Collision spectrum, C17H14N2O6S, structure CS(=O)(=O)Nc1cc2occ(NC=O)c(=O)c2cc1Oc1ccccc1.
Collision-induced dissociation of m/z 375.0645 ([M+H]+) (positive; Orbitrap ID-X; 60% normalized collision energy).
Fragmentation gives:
BIG PEAKS: 183.0678; 267.0760
MID-SIZE PEAKS: 167.0728; 184.0757; 194.0600; 210.0549; 211.0865; 222.0550; 223.0624; 239.0811; 251.0813; 277.0604
